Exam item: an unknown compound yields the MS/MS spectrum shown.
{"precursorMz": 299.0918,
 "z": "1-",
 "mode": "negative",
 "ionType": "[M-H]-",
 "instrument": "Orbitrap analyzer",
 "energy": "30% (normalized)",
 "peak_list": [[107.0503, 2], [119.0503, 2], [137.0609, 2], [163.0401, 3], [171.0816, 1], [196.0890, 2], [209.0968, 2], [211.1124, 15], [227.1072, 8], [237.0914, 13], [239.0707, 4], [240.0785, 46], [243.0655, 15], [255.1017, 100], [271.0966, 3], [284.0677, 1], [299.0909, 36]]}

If [M-H]- is correct, the neutral compound is 299.0918 + 1.0073 = 300.0991 Da.
Accurate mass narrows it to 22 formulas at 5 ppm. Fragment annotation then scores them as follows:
C9H20N2O7S -0.2 ppm, 83%
C15H18F2O2S -1.6 ppm, 91%
C17H16O5 -2.3 ppm, 98%
C8H18FN4O5P -2.7 ppm, 100%
C9H18ClFN4O4 -3.3 ppm, 99%
Fragment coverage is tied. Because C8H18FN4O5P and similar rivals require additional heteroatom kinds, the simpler C17H16O5 is chosen (-2.3 ppm; RDBE 10).
Key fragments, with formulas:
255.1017 C16H15O3-, loss of carbon dioxide (CO2)
243.0655 C14H11O4-, loss of C3H4O
240.0785 C15H12O3-, loss of C2H3O2
239.0707 C15H11O3-, loss of C2H4O2
237.0914 C16H13O2-, loss of CH2O3
227.1072 C15H15O2-, loss of C2O3
211.1124 C15H15O-, loss of C2O4
Correct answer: Cc1cc(O)c(C)c2c1Oc1c(C)c(O)cc(C)c1C(=O)O2 with formula C17H16O5
What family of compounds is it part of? Phenylpropanoids and polyketides > Depsides and depsidones
